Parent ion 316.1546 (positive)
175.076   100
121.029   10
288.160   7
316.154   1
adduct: [M+H-NH3]+
neutral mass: 332.1736
candidate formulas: C18H24N2O4 (+0.8 ppm), C12H25N6O3P (+3.9 ppm), C21H26ClF (+9.5 ppm); 35 CHNOPSFCl formulas within 10 ppm
formula: C18H24N2O4
fragments: 288.160 C17H22NO3+; 175.076 C11H11O2+; 121.029 C7H5O2+
smiles: c1(OC2CCC2)ccc(C(=O)N2CCCC2(COC)C(N)=O)cc1
name: 1-(4-cyclobutoxybenzoyl)-2-(methoxymethyl)pyrrolidine-2-carboxamide
instrument: Bruker timsTOF Pro 2
collision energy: 20 eV
ccs: 177.4
